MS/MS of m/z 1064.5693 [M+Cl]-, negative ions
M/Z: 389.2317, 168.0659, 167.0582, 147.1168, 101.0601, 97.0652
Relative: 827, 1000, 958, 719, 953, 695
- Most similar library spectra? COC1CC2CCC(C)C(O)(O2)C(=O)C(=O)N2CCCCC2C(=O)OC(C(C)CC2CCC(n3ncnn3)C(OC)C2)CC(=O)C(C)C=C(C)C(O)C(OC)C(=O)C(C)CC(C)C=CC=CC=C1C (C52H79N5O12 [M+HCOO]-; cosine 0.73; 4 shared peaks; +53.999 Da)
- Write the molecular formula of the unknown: C56H87NO16
- Annotate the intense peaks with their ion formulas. 101.0601 C5H9O2-
- Report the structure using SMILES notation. COC1CC2CCC(C)C(O)(O2)C(=O)C(=O)N2CCCCC2C(=O)OC(C(C)CC2CCC(OC(=O)C(C)(CO)CO)C(OC)C2)CC(=O)C(C)C=C(C)C(O)C(OC)C(=O)C(C)CC(C)C=CC=CC=C1C
- Name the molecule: Temsirolimus
- MS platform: Orbitrap ID-X
- CE: stepped or merged NCE 20/30/60
